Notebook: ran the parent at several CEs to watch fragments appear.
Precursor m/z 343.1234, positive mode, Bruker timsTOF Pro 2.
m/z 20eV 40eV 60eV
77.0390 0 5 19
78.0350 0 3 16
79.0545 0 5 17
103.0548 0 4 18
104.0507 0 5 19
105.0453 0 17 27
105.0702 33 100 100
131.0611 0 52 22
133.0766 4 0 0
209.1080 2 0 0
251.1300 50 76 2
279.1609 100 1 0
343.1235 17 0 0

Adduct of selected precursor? [M+H]+
Which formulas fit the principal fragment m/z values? 105.0702 C8H9+, 103.0548 C8H7+, 79.0545 C6H7+, 78.0350 C5H4N+, 77.0390 C6H5+
Top-ranked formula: C17H18N4O2S
Write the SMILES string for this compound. CCn1c(-c2ccccn2)nnc1S(=O)(=O)Cc1cccc(C)c1
Compound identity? 2-{4-ethyl-5-[(3-methylphenyl)methanesulfonyl]-4H-1,2,4-triazol-3-yl}pyridine
